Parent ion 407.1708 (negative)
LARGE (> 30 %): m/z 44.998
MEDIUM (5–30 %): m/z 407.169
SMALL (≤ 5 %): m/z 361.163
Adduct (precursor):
[M+HCOO]-
What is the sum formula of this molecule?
C20H26O6
Product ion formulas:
44.998 CHO2-
Write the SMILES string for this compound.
CC1CC(O)C23COC2(CO)CCCC3C12CC(c1ccoc1)OC2=O
Structure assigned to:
Montanin d
What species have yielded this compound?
Teucrium montbretii, Teucrium resupinatum, Teucrium montanum, Teucrium divaricatum and 8 more
Instrument:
Orbitrap ID-X
Collision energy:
15% (normalized)
